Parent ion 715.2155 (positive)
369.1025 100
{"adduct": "[2M+Na]+", "neutral_mass": "346.1129", "formula": "C18H16F2N2O3", "instrument": "Bruker timsTOF Pro 2", "collision_energy": "20/40/60 eV combined", "ccs": "270.9"}
